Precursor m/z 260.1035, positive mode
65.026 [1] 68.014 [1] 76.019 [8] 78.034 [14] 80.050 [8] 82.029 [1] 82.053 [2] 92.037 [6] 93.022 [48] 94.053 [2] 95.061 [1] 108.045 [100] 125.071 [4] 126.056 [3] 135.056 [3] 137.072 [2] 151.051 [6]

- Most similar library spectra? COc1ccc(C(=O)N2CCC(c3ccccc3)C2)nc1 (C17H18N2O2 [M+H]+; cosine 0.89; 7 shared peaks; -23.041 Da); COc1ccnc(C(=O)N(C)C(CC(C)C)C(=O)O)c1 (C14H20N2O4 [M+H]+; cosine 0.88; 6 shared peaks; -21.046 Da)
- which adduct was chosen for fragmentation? [M+H]+
- Neutral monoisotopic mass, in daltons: 259.0957
- Formulas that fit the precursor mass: C13H13N3O3 (+2.1 ppm), C10H17ClF3NO (+4.4 ppm), C7H15F2N3O5 (-6.8 ppm), C11H10FN7 (-7.5 ppm), C9H19ClFNO4 (-9.4 ppm); 21 CHNOPSFCl formulas within 10 ppm
- What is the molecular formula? C13H13N3O3
- Determine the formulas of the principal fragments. 108.045 C6H6NO+, 93.022 C5H3NO+, 78.034 C5H4N+
- What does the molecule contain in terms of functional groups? amide, methoxy, pyridine
- Canonical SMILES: COc1ccnc(NC(=O)c2cc(C3CC3)no2)c1
- What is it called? 3-cyclopropyl-N-(4-methoxypyridin-2-yl)-1,2-oxazole-5-carboxamide
- Instrument: Bruker timsTOF Pro 2
- Energy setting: 60 eV
- CCS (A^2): 161.4
